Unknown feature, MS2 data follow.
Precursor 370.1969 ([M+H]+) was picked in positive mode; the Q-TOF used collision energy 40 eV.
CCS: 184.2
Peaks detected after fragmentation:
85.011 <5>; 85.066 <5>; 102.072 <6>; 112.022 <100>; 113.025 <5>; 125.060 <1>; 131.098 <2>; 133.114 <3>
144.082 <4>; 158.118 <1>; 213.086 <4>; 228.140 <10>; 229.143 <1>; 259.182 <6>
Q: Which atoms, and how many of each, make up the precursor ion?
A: C18H29FN3O2S+
Q: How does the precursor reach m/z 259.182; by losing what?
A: C5H5NS
Q: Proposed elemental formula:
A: C18H28FN3O2S
Q: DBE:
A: 6
Q: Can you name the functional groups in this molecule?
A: amide, tertiary amine, pyrrolidine, thiazole
Q: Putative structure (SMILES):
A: Cc1ncsc1CN1CC(F)CC1CN(C)C(=O)CC1CCCCO1
